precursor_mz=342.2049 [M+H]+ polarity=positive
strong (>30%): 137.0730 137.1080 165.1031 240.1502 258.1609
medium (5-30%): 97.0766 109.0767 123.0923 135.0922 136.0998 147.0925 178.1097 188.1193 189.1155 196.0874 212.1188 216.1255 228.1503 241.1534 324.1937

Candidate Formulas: C11H25F2N7O3 (-3.1 ppm), C17H23N7O (+3.6 ppm), C14H33ClN3O2P (-6.6 ppm), C16H27N3O5 (+7.5 ppm), C11H28ClN7O3 (+10.0 ppm); 31 CHNOPSFCl formulas within 10 ppm
Formula: C17H23N7O
Groups: imidazole, pyrimidine
Smiles: n1cnn2c(NC3CCOC3c3nccn3CC)cc(CCC)nc12
Name: N-[(2S,3S)-2-(1-ethyl-1H-imidazol-2-yl)oxolan-3-yl]-5-propyl-[1,2,4]triazolo[1,5-a]pyrimidin-7-amine
Instrument: Bruker timsTOF Pro 2
Collision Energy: 40 eV
Ccs: 184.1
